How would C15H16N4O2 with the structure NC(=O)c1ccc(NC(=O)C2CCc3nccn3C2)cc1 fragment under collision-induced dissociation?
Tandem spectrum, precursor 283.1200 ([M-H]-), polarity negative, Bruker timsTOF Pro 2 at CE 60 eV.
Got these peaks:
BIG PEAKS: 92.049 [C6H6N-]	107.062 [C6H7N2-] | MID-SIZE PEAKS: 93.045 [C5H5N2-]	117.045 [C7H5N2-]	121.076 [C7H9N2-]	135.055 [C7H7N2O-] | SMALL PEAKS: 81.047 [C4H5N2-]	117.041
Collision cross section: 193.6
